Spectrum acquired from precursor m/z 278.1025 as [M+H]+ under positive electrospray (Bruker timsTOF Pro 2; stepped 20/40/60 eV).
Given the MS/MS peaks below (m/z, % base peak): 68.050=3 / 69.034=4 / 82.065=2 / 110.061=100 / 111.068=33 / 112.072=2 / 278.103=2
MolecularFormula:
C14H15NO5
Predicted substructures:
carboxylic acid, methoxy, benzene ring
In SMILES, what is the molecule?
COc1cc(C(=O)O)ccc1OCc1nc(C)c(C)o1
